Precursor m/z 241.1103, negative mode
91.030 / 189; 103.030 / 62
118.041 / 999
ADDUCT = [M-H]-
NEUTRAL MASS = 242.1168
FORMULA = C13H14N4O
FRAGMENTS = 118.041 C6H4N3-, 103.030 C6H3N2-, 91.030 C5H3N2-
RDBE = 9
SMILES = N#Cc1ccc(NC2CC(=O)N(C3CC3)C2)cn1
NAME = 5-[(1-cyclopropyl-5-oxopyrrolidin-3-yl)amino]pyridine-2-carbonitrile
INSTRUMENT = Bruker timsTOF Pro 2
COLLISION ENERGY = 40 eV
CCS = 158.8
